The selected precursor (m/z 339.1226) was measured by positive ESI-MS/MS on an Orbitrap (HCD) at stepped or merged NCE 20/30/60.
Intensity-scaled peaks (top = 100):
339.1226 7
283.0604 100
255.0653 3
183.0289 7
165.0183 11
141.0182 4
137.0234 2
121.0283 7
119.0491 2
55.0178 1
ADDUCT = [M+H]+
FRAGMENTS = 283.0604 C16H11O5+, 255.0653 C15H11O4+
FORMULA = C20H18O5
RDBE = 12
CLASS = Isoflavonoids
SMILES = C(C=C(C)C)c1c(O)cc2occ(-c3ccc(O)cc3)c(=O)c2c1O
NAME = Wighteone
MAIN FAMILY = Fabaceae
